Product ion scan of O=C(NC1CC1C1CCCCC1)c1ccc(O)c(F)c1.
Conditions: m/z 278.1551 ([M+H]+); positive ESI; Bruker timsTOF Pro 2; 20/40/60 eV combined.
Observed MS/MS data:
278.155 → 21 <C16H21FNO2+>, 168.046 → 6 <C8H7FNO2+>, 156.046 → 12 <C7H7FNO2+>, 140.144 → 7 <C9H18N+>, 139.019 → 100 <C7H4FO2+>, 123.117 → 7 <C9H15+>, 111.024 → 16 <C6H4FO+>, 83.029 → 13 <C5H4F+>, 81.070 → 14 <C6H9+>, 79.054 → 4 <C6H7+>
Collision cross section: 166.5
